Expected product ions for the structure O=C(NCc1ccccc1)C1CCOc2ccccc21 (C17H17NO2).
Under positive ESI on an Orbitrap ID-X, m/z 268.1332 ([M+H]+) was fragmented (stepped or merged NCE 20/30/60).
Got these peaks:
W 0-5% | 65.0387, 190.0868
M 5-30% | 223.1117, 133.0653, 105.0702, 108.0809, 268.1331
S 30-100% | 91.0545
